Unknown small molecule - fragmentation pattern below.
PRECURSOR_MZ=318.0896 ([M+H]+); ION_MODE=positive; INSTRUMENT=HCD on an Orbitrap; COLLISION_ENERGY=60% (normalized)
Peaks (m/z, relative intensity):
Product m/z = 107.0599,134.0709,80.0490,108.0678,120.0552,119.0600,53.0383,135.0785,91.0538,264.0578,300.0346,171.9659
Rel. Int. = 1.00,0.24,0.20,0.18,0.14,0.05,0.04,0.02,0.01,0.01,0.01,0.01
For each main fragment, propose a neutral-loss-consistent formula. 134.0709 C7H8N3+; 120.0552 C6H6N3+; 119.0600 C7H7N2+; 108.0678 C6H8N2+; 107.0599 C6H7N2+
Seeing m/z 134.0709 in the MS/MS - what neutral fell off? C8H8O3S
Molecular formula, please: C15H15N3O3S
2D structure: CC(=O)c1ccc(S(=O)(=O)N2CCc3ncncc3C2)cc1
